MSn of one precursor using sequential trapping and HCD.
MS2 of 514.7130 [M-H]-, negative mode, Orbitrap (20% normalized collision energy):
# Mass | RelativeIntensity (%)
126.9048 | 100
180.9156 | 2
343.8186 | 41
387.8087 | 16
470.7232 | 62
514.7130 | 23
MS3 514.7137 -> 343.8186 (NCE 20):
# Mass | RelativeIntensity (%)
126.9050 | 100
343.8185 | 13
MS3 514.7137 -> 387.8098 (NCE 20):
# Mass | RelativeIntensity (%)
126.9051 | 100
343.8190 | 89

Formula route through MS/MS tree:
C7H2I3O3- -(CIO2)-> C6H2I2O-
C7H2I3O3- -(I)-> C7H2I2O3-
1. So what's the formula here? C7H3I3O3
2. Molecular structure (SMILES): O=C(O)c1c(I)cc(I)c(O)c1I
3. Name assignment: 3-Hydroxy-2,4,6-triiodobenzoic acid
